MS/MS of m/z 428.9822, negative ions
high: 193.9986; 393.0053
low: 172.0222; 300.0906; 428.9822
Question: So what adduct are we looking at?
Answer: [M+Cl]-
Question: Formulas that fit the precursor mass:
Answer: C9H11F4N4O5PS (+1.0 ppm), C12H17ClF2O6S2 (+1.2 ppm), C15H8ClF5N2O3 (-4.0 ppm), C14H9ClFN6O3P (-4.6 ppm); 121 CHNOPSFCl formulas within 5 ppm
Question: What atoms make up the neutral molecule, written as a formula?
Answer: C15H8ClF5N2O3
Question: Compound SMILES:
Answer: FC(F)(F)c1cc(NC(=O)Nc2ccc3c(c2)OC(F)(F)O3)ccc1Cl
Question: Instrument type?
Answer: Orbitrap ID-X
Question: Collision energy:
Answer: NCE 20%
